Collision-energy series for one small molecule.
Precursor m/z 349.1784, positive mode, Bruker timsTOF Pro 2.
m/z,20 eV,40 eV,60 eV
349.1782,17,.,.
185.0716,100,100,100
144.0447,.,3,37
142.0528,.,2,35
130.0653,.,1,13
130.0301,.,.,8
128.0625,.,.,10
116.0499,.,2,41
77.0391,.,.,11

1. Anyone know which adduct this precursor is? [M+H]+
2. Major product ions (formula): 185.0716 C11H9N2O+, 142.0528 C9H6N2+, 77.0391 C6H5+
3. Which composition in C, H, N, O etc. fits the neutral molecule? C19H20N6O
4. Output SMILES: Cn1cc(C(=O)N2CCN(c3cnccn3)CC2)c(-c2ccccc2)n1
5. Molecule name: 2-[4-(1-methyl-3-phenyl-1H-pyrazole-4-carbonyl)piperazin-1-yl]pyrazine
